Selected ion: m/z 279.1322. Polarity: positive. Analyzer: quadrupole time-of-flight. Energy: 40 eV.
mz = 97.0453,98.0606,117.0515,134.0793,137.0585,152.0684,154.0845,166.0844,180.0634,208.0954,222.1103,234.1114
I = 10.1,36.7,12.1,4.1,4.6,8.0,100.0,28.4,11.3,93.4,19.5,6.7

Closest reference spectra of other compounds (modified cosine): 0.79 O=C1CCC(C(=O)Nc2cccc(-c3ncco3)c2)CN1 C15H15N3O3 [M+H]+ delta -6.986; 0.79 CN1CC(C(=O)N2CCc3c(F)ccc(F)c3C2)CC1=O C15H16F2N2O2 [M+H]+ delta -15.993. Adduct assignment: [M+H]+. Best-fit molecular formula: C12H17F3N2O2. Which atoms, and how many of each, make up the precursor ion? C12H18F3N2O2+. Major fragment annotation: 222.1103 C10H15F3NO+; 208.0954 C9H13F3NO+; 180.0634 C7H9F3NO+; 166.0844 C7H11F3N+; 154.0845 C6H11F3N+; 117.0515 C6H7F2+; 98.0606 C5H8NO+; 97.0453 C6H6F+. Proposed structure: O=C1CCC(C(=O)N2CCCC(C(F)(F)F)C2)CN1.
